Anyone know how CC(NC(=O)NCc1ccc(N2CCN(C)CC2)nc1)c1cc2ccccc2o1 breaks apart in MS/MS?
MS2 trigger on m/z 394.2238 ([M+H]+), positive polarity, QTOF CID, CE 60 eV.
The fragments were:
30-100%: 176.083
5-30%: 106.065 133.040 133.076 134.084 202.098
0-5%: 121.077 150.103
